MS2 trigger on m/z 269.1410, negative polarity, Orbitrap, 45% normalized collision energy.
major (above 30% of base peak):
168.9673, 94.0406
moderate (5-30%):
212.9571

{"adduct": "[M-H]-", "formula": "C15H18N4O", "rdbe": "9"}
